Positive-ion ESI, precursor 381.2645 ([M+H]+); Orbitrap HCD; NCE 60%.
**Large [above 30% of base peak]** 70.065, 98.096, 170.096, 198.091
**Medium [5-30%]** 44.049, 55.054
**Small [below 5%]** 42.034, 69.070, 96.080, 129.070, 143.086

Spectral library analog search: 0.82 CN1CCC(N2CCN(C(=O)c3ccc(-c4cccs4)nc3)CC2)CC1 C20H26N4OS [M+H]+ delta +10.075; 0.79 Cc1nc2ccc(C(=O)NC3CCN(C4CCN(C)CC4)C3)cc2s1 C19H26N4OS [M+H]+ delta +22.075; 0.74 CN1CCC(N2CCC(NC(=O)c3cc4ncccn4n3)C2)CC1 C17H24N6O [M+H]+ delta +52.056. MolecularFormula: C23H32N4O. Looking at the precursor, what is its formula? C23H33N4O+. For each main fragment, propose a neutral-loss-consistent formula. 198.091 C13H12NO+, 170.096 C12H12N+, 98.096 C6H12N+, 96.080 C6H10N+, 70.065 C4H8N+, 55.054 C4H7+, 44.049 C2H6N+, 42.034 C2H4N+. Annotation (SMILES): Cc1ccc(-c2cc(C(=O)N3CCN(C4CCN(C)CC4)CC3)n(C)c2)cc1. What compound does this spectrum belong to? 1-[1-METHYL-4-(4-METHYLPHENYL)-1H-PYRROLE-2-CARBONYL]-4-(1-METHYLPIPERIDIN-4-YL)PIPERAZINE.
